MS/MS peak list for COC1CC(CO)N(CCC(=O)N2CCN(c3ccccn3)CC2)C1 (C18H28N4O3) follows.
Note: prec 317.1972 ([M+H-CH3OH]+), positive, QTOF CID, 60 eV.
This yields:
      m/z   rel_int       ion
-----------------------------
  147.093       100  C9H11N2+
   95.061        36   C5H7N2+
  218.094        35
  132.069        32   C8H8N2+
   96.045        26   C5H6NO+
  105.045        23   C6H5N2+
  121.040        21  C6H5N2O+
   78.034        18    C5H4N+
  107.061        17   C6H7N2+
  175.087        15 C10H11N2O+
  131.061        13   C8H7N2+
  174.103        13 C10H12N3+
  145.077        12   C9H9N2+
   80.050        11    C5H6N+
  190.098        10 C10H12N3O+
  119.061        10   C7H7N2+
Ion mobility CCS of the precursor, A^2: 181.9
